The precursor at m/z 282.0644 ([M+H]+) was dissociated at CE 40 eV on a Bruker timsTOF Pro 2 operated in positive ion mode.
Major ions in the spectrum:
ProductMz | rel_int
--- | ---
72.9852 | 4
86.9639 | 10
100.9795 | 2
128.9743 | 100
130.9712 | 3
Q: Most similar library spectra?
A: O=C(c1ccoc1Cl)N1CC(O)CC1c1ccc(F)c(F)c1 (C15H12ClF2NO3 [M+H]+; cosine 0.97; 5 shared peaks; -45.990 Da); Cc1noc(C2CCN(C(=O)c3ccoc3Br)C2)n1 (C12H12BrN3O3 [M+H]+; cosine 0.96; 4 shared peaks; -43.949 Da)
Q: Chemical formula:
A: C12H12ClN3O3
Q: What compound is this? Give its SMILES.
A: Cc1noc(C2CCN(C(=O)c3ccoc3Cl)C2)n1
